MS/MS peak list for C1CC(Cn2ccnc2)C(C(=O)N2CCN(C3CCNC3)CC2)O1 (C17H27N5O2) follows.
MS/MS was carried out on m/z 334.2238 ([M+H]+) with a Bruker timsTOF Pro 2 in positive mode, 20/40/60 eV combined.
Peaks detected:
152.1188 60
153.1267 75
196.1210 51
266.1873 999
334.2238 77
CCS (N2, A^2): 170.5
